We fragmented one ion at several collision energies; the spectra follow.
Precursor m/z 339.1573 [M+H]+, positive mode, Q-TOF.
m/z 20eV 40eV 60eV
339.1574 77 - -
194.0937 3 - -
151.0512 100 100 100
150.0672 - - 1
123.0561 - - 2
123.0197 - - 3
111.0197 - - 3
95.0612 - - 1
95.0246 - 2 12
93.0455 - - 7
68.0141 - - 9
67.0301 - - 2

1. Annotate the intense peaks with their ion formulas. 151.0512 C7H7N2O2+, 95.0246 C4H3N2O+
2. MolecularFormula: C17H18N6O2
3. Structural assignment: N#Cc1ccnc(N2CCN(C(=O)c3cc4n(n3)CCCO4)CC2)c1
